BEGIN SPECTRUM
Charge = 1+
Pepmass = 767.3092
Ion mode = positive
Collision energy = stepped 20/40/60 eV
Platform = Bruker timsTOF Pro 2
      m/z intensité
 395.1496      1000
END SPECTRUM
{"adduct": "[2M+Na]+", "formula": "C19H21FN4O3"}
